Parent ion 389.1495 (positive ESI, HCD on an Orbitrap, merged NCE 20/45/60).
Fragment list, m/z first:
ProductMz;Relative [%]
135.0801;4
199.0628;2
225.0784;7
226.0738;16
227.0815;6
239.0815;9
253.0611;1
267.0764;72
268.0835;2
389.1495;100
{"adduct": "[M+H]+", "neutral_mass": "388.1423", "precursor_ion": "C23H21N2O4+", "fragments": "267.0764 C15H11N2O3+; 239.0815 C14H11N2O2+; 227.0815 C13H11N2O2+; 226.0738 C13H10N2O2+; 225.0784 C14H11NO2+", "formula": "C23H20N2O4", "rdbe": "15", "groups": "amide; phenol; benzene ring", "smiles": "CCc1ccc(OCC(=O)Nc2ccc(-c3nc4ccccc4o3)c(O)c2)cc1"}
